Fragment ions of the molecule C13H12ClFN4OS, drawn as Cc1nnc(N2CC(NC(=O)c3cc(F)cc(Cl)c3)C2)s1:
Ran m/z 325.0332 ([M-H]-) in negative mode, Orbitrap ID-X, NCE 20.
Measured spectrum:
{325.032, 1000}(C13H11ClFN4OS-) {198.012, 200} {128.991, 170}(C6H3ClF-) {195.034, 115}(C9H8ClN2O-) {57.975, 87} {167.039, 76} {114.012, 76} {41.998, 48}(CNO-) {171.996, 45} {99.002, 41} {229.984, 24} {140.028, 22}
